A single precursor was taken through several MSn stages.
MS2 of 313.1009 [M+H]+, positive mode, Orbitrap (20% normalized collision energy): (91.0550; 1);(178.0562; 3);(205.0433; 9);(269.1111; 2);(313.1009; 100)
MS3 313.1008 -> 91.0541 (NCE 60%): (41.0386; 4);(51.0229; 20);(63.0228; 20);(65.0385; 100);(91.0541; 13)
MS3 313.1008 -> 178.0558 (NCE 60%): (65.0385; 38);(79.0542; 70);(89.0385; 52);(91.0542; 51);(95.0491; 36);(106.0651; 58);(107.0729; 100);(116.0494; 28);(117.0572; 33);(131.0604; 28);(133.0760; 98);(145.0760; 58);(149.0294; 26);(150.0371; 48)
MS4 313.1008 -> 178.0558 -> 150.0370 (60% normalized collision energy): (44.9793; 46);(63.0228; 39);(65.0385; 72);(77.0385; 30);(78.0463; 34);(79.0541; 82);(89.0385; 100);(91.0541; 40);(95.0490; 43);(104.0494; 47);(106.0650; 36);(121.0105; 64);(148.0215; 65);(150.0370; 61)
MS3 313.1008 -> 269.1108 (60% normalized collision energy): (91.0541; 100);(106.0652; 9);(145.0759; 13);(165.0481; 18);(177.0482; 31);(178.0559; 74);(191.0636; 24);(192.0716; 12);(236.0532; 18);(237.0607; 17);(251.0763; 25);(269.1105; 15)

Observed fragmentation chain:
C17H17N2O2S+ -(C10H10N2O2S)-> C7H7+
C17H17N2O2S+ -(C8H7O2)-> C9H10N2S+ -(CH2N)-> C8H8NS+
C17H17N2O2S+ -(CO2)-> C16H17N2S+
formula	C17H16N2O2S
smiles	Cc1cc(C)c2c(N)c(C(=O)OCc3ccccc3)sc2n1
